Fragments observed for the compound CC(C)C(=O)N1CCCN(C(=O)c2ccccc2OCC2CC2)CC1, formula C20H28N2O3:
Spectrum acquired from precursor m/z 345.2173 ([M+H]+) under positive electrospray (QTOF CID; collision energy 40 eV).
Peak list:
Mz = 121.029 | abundance = 1.00; Mz = 101.108 | abundance = 0.79; Mz = 171.150 | abundance = 0.47; Mz = 128.108 | abundance = 0.27; Mz = 147.081 | abundance = 0.12; Mz = 133.029 | abundance = 0.11; Mz = 221.129 | abundance = 0.09; Mz = 175.076 | abundance = 0.08; Mz = 91.055 | abundance = 0.07; Mz = 93.034 | abundance = 0.04; Mz = 119.087 | abundance = 0.04; Mz = 178.087 | abundance = 0.03
Collision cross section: 179.6
